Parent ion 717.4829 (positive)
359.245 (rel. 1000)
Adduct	[2M+H]+
Neutral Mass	358.2369
Formula	C20H30N4O2
Groups	amide; piperazine; pyrrolidine; pyrazole
Smiles	Cc1n[nH]c(C)c1C(C)C(=O)N1CC2CCC(C1)N2C(=O)C1(C)CCC1
Instrument	Bruker timsTOF Pro 2
Collision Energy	40 eV
Ccs	257.6
